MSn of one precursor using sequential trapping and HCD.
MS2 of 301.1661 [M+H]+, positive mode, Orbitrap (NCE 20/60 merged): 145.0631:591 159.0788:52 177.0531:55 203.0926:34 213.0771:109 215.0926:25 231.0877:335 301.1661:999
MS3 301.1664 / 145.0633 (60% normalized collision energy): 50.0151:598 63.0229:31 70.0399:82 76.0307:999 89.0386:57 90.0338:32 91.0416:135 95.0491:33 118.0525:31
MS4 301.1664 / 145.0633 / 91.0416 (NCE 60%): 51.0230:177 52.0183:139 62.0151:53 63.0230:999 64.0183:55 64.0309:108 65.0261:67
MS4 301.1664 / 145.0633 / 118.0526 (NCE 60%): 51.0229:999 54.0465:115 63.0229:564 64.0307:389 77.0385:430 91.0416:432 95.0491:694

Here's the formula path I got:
C16H21N4O2+, minus C8H14NO2 gives C8H7N3+, minus C2H2N2 gives C6H5N+
C16H21N4O2+, minus C8H14NO2 gives C8H7N3+, minus CHN gives C7H6N2+
1. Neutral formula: C16H20N4O2
2. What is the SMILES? c1cc(C(=O)N2CCOCC2(C)CC)ccc1-n1cnnc1
